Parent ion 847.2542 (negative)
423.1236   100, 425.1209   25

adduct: [2M-H]-
neutral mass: 424.1302
formula: C22H21ClN4O3
instrument: Bruker timsTOF Pro 2
collision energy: 20 eV
ccs: 279.8
